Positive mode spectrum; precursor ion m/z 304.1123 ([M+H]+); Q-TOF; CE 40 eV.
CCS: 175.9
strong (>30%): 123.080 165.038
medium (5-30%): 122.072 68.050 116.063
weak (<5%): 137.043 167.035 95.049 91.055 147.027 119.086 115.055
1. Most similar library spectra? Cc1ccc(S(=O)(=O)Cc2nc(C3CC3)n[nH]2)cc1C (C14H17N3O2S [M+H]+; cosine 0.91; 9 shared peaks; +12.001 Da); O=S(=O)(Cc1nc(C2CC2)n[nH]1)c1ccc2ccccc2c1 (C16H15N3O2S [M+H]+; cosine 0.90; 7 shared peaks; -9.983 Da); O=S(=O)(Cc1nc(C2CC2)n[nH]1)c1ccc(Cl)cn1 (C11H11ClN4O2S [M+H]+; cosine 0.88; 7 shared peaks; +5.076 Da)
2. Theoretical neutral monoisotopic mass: 303.1041
3. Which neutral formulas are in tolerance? C23H13N (+0.7 ppm), C15H17N3O2S (+2.9 ppm), C9H19F2N3O4S (-4.7 ppm); 44 CHNOPSFCl formulas within 10 ppm
4. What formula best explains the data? C15H17N3O2S
5. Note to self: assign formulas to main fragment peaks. 165.038 C9H9OS+, 122.072 C6H8N3+, 116.063 C9H8+
6. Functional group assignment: sulfone; benzene ring
7. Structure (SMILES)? O=S(=O)(Cc1nc(C2CC2)n[nH]1)c1ccc2c(c1)CCC2
